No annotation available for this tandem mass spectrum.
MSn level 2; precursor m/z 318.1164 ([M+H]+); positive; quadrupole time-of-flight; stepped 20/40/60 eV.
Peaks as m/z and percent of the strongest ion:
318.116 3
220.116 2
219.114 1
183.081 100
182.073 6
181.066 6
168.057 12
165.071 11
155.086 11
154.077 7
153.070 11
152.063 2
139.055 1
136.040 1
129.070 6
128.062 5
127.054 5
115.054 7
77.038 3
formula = C17H19NO3S
smiles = O=S1(=O)CCC(NCc2cccc(Oc3ccccc3)c2)C1
